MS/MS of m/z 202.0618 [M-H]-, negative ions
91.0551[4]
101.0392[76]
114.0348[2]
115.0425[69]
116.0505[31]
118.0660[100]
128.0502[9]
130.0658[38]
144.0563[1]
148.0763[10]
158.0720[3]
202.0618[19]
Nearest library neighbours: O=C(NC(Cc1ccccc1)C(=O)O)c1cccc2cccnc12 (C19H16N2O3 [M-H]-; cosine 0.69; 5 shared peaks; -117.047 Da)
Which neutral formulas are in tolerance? C7H13ClF3N (+1.1 ppm), C10H9N3O2 (-2.0 ppm), C5H10ClN7 (+2.2 ppm); 4 CHNOPSFCl formulas within 5 ppm
Top-ranked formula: C10H9N3O2
Q: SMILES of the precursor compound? O=C(O)Cn1cc(-c2ccccc2)nn1
Which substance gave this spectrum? 2-(4-phenyl-1H-1,2,3-triazol-1-yl)acetic acid
Which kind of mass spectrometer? Orbitrap ID-X, MSn scans merged into one pseudo-MS2
Collision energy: NCE 15/20/40/60 merged
